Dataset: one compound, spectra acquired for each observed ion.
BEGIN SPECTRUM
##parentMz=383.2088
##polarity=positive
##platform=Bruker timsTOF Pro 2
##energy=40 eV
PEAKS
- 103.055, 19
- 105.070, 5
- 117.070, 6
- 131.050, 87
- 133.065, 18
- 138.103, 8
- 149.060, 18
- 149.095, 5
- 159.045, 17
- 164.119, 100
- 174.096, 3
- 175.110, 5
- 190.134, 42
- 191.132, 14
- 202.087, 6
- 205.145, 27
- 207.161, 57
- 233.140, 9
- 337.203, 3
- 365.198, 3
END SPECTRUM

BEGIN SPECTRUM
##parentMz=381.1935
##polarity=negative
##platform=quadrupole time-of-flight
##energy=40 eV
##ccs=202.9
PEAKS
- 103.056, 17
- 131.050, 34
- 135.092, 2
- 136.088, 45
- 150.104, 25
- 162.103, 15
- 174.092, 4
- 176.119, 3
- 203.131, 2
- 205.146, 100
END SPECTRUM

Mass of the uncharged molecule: 382.2015 from 383.2088 as [M+H]+, 382.2008 from 381.1935 as [M-H]-.
What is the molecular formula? C21H26N4O3
Main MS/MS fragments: from the [M-H]- precursor, 205.146 C11H17N4-; 150.104 C8H12N3-; 136.088 C7H10N3-; 131.050 C9H7O-; 103.056 C8H7-
Proposed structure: c1ccc(CCC(=O)N2CCN(c3nccc(C(C)C)n3)CC2)c(C(=O)O)c1
